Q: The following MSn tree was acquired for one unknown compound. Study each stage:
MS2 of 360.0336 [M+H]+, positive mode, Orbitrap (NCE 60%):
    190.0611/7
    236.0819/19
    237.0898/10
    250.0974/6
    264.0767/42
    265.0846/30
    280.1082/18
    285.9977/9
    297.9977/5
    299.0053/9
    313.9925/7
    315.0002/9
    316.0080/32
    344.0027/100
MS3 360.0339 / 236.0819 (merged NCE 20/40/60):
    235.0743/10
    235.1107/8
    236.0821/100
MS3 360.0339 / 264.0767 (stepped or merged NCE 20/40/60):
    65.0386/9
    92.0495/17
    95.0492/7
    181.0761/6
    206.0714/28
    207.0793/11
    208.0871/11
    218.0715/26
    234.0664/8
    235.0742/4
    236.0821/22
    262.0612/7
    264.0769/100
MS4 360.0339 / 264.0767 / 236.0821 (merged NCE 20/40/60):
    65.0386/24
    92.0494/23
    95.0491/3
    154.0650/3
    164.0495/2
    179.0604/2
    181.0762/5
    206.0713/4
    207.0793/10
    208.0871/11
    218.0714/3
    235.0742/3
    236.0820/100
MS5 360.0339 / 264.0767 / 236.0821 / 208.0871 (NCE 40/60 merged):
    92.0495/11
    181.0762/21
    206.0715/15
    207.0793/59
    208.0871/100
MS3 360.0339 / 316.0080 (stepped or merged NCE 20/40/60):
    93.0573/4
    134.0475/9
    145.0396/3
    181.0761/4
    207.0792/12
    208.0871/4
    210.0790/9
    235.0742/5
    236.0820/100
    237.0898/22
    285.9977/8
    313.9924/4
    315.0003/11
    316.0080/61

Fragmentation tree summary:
C16H15BrN3O2+, minus C2H5BrO gives C14H10N3O+
C16H15BrN3O2+, minus CH5Br gives C15H10N3O2+, minus CO gives C14H10N3O+, minus CO gives C13H10N3+
C16H15BrN3O2+, minus C2H4O gives C14H11BrN3O+
What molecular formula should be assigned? C16H14BrN3O2. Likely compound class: Diazanaphthalenes / Benzodiazines. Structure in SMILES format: c1c(Br)cccc1Nc1ncnc2cc(OC)c(OC)cc12.
